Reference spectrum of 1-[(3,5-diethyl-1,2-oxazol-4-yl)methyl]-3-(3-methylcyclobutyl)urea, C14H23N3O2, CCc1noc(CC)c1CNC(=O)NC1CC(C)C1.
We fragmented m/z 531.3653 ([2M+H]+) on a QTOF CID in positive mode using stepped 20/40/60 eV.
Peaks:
- abundant: 126.0929 / 266.1876
- low abundance: 84.0806 / 110.0602 / 141.1036 / 181.0998
